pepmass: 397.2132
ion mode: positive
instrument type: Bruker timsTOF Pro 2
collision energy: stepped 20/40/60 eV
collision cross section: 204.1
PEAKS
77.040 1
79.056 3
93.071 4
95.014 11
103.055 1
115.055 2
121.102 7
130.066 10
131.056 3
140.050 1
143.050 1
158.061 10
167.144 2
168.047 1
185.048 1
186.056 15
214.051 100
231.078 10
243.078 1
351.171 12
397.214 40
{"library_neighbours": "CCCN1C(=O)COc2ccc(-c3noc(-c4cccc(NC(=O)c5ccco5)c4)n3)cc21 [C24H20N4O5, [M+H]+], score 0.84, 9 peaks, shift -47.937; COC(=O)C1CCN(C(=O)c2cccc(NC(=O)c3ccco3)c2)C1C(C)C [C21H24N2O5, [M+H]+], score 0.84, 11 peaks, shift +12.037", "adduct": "[M+H]+", "neutral_mass": "396.2049", "candidate_formulas": "C20H35ClF2OS (-1.5 ppm), C23H28N2O4 (+2.6 ppm), C17H29N6O3P (+5.2 ppm); 76 CHNOPSFCl formulas within 10 ppm", "formula": "C23H28N2O4", "precursor_ion": "C23H29N2O4+", "smiles": "CCOC1CC(NC(=O)c2cccc(NC(=O)c3ccco3)c2)C12CCCCC2"}
